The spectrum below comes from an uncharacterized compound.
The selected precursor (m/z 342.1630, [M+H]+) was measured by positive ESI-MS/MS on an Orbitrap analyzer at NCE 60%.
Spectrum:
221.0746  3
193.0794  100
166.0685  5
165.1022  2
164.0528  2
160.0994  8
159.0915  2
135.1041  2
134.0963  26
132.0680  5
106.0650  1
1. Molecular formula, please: C19H23N3OS
2. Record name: N-(2,5-dimethylphenyl)-2-[(4-methyl-5,6,7,8-tetrahydroquinazolin-2-yl)sulfanyl]acetamide
3. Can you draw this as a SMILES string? Cc1ccc(C)c(NC(=O)CSc2nc(C)c3c(n2)CCCC3)c1
